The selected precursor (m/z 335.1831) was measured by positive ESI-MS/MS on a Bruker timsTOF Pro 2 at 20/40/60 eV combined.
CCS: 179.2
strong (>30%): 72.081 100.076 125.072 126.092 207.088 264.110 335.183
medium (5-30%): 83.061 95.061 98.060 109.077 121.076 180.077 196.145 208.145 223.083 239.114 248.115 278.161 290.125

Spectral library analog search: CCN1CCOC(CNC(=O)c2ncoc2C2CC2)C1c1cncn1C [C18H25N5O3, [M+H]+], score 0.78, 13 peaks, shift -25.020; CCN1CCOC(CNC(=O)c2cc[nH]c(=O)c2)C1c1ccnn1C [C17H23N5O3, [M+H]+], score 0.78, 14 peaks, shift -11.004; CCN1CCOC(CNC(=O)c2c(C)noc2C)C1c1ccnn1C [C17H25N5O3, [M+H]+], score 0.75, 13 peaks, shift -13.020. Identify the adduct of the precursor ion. [M+H]+. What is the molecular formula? C15H22N6O3. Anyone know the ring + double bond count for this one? 8. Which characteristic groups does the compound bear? amide, tertiary amine, morpholine, pyrazole. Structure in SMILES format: n1(C)nccc1C1C(CNC(=O)c2nonc2C)OCCN1CC. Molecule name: N-{[(2S,3S)-4-ethyl-3-(1-methyl-1H-pyrazol-5-yl)morpholin-2-yl]methyl}-4-methyl-1,2,5-oxadiazole-3-carboxamide.
